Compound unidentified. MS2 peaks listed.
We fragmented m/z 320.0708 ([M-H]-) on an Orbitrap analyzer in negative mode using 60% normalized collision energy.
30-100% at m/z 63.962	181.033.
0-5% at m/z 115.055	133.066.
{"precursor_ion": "C14H14N3O4S-", "fragments": "181.033 C9H9O2S-, 115.055 C9H7-, 63.962 O2S-", "formula": "C14H15N3O4S", "rdbe": "9", "groups": "carboxylic acid; sulfonamide; benzene ring; pyrazole", "smiles": "Cn1ncc(NS(=O)(=O)c2ccc3c(c2)CCC3)c1C(=O)O", "name": "4-(2,3-dihydro-1H-indene-5-sulfonamido)-1-methyl-1H-pyrazole-5-carboxylic acid"}
